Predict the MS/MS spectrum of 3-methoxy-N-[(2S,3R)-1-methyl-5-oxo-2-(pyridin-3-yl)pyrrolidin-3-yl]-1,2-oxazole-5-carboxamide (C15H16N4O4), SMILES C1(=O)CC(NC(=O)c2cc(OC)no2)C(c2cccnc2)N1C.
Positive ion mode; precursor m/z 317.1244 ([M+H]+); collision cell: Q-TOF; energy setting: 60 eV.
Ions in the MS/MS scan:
117.0578=100 C8H7N+;118.0652=95 C8H8N+;132.0687=87 C8H8N2+;91.0546=81;131.0608=64 C8H7N2+;116.0497=59 C8H6N+;80.0496=57 C5H6N+;147.0924=46 C9H11N2+;175.0874=42 C10H11N2O+;106.0653=34 C7H8N+;121.0763=33 C7H9N2+;133.0760=31 C8H9N2+;145.0765=27 C9H9N2+;104.0497=26 C7H6N+;130.0654=23 C9H8N+;126.0188=23 C5H4NO3+;92.0497=20 C6H6N+;93.0576=19 C6H7N+;70.0288=18 C3H4NO+
Ion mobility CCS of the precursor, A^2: 182.4
